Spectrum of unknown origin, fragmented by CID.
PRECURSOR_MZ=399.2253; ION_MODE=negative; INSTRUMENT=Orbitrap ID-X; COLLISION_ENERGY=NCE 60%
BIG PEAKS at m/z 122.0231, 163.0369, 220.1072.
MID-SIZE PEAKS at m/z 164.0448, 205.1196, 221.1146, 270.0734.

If [M-H]- is correct, the neutral compound is 399.2253 + 1.0073 = 400.2326 Da.
Formula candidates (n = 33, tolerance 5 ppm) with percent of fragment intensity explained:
C18H32N4O6 +1.0 ppm, 62%
C19H36N4OS2 -1.2 ppm, 93%
C19H28N8O2 -2.4 ppm, 100%
C21H31F3N2O2 -3.0 ppm, 64%
C13H34Cl2N10 -4.8 ppm, 93%
Most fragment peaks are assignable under C19H28N8O2, so it is kept (-2.4 ppm, RDBE 10).
Interpreting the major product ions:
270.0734 C11H8N7O2-, loss of C8H19N
221.1146 C9H13N6O-, loss of C10H14N2O
220.1072 C9H12N6O-, loss of C10H15N2O
205.1196 C9H13N6-, loss of C10H14N2O2
164.0448 C5H4N6O-, loss of C14H23N2O
163.0369 C5H3N6O-, loss of C14H24N2O
Matched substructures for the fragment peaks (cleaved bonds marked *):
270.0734 *Nc1nc(N)c2[nH]c(=O)n(Cc3ccc(O*)nc3)c2n1
221.1146 *n1c(=O)[nH]c2c(N)nc(NCCCC)nc21
220.1072 *n1c(=O)[nH]c2c(N)nc(NCCCC)nc21
164.0448 *Nc1nc(N)c2[nH]c(=O)n(*)c2n1
It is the C19H28N8O2 compound drawn as CCCCNc1nc(N)c2[nH]c(=O)n(Cc3ccc(OCCN(C)C)nc3)c2n1.
